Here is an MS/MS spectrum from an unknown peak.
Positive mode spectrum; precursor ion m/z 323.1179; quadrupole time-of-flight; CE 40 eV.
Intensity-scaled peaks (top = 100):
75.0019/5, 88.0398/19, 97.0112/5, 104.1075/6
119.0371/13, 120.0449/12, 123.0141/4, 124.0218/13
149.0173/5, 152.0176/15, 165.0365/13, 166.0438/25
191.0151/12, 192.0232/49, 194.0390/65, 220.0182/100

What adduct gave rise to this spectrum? [M+H]+. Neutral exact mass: 322.1100. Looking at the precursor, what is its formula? C14H19N4O3S+. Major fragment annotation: 220.0182 C9H6N3O2S+; 194.0390 C8H8N3OS+; 192.0232 C8H6N3OS+. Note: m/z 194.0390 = C8H8N3OS+. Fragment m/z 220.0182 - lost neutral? C5H13NO. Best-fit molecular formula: C14H18N4O3S. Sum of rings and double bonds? 8. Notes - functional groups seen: alcohol, urea, furan. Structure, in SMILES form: CC(C)N(CCO)C(=O)Nc1nnc(C=Cc2ccco2)s1.
